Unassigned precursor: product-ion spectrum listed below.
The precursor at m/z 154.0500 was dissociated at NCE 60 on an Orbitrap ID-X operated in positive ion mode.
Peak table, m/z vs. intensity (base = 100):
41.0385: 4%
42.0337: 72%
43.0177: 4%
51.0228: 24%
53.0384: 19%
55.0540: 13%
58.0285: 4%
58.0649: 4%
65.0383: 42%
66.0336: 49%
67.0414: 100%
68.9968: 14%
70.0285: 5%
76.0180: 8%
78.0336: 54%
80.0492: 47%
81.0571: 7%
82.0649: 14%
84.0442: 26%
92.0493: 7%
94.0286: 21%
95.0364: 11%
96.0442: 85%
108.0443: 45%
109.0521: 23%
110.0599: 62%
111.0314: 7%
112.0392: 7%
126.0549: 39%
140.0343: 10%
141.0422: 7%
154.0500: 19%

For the [M+H]+ case the neutral comes to 154.0500 - 1.0073 = 153.0427 Da.
A 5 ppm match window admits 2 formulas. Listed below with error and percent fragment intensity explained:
C7H7NO3 +0.9 ppm, 100%
C5H9F2NS +2.3 ppm, 28%
Assigning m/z 96.0442 as C5H6NO+ works for C7H7NO3; the same peak has no subformula in C5H9F2NS.
With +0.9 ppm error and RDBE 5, C7H7NO3 fits the fragments better than the alternatives.
Peak-by-peak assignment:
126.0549 C6H8NO2+, loss of carbon monoxide (CO)
110.0599 C6H8NO+, loss of carbon dioxide (CO2)
109.0521 C6H7NO+, loss of CHO2
108.0443 C6H6NO+, loss of formic acid (or H2O + CO) (CH2O2)
96.0442 C5H6NO+, loss of C2H2O2
80.0492 C5H6N+, loss of C2H2O3
78.0336 C5H4N+, loss of C2H4O3
67.0414 C4H5N+, loss of C3H3O3
66.0336 C4H4N+, loss of C3H4O3
For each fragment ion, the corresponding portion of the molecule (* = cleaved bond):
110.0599 *c1ccn(C)c(=O)c1
109.0521 *c1ccn(C)c(=O)c1
108.0443 *c1ccn(C)c(=O)c1
96.0442 *c1ccn(*)c(=O)c1
In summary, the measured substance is Cn1ccc(C(=O)O)cc1=O, of composition C7H7NO3.
